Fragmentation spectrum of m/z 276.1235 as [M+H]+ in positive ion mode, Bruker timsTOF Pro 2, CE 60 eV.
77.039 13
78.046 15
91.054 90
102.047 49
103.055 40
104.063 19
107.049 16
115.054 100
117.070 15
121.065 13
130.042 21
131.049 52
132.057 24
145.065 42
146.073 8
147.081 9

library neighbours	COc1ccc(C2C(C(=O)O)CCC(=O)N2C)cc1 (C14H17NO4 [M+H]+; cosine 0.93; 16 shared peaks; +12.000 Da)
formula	C15H17NO4
smiles	COc1ccc(C2C(C(=O)O)CC(=O)N2C2CC2)cc1
